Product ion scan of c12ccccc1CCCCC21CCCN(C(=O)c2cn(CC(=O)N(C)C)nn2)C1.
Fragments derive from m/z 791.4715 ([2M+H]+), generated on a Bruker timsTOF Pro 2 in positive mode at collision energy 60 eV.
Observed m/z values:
"idx","m/z","Relative","Ion"
"1","153.0666","100",""
"2","216.1750","55","C15H22N+"
"3","295.1812","23",""
"4","396.2403","16","C22H30N5O2+"
"5","214.1599","15","C15H20N+"
"6","266.1548","15",""
"7","86.0610","15","C4H8NO+"
"8","368.2350","13",""
"9","155.0828","13",""
"10","267.1864","9",""
"11","242.1545","8","C16H20NO+"
"12","324.2439","6",""
"13","125.0718","4",""
"14","323.1767","4",""
"15","238.1597","4",""
"16","157.1019","3","C12H13+"
"17","131.0862","3","C10H11+"
"18","340.2389","3",""
"19","117.0706","3","C9H9+"
"20","199.1488","3","C15H19+"
Collision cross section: 278.8
